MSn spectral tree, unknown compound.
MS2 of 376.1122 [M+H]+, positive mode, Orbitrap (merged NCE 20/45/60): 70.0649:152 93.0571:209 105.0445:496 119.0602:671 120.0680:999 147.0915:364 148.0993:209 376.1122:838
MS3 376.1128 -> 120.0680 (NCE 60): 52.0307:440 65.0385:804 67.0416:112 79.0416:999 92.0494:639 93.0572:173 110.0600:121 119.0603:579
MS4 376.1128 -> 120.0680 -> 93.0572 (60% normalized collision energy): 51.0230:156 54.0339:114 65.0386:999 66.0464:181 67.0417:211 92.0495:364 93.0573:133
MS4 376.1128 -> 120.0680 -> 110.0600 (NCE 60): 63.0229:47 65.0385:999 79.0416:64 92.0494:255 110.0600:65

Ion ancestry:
C18H19FN3O3S+ -(C11H11FNO3S)-> C7H8N2+ -(CHN)-> C6H7N+
Neutral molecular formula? C18H18FN3O3S
Structure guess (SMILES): O=C1CCc2cc(S(=O)(=O)N3CCCC3c3cccnc3)c(F)cc2N1
